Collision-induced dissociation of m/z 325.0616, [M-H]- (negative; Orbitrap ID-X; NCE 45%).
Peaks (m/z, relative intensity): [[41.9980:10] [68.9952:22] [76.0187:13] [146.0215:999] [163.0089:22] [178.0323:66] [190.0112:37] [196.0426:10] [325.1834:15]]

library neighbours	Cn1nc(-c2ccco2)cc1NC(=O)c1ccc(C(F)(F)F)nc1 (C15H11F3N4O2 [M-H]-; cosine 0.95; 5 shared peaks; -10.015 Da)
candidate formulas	C13H20Cl2O5 (+0.3 ppm), C20H10N2O3 (-0.8 ppm), C12H20ClO6P (+0.8 ppm), C7H13Cl2FN10 (+0.9 ppm), C15H13F3N2OS (-3.7 ppm); 45 CHNOPSFCl formulas within 5 ppm
formula	C15H13F3N2OS
groups	amide, pyridine, thiophene, trifluoromethyl
smiles	O=C(NCC1(c2ccsc2)CC1)c1ccc(C(F)(F)F)nc1
